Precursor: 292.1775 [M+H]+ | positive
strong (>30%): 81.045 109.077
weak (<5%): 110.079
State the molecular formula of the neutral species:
C14H21N5O2
Number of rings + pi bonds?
7
Write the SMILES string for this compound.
CCn1cc(CNCC2CCC(c3nc(C)no3)O2)cn1
Instrument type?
Bruker timsTOF Pro 2
CE:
20/40/60 eV combined
Collision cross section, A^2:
169.2
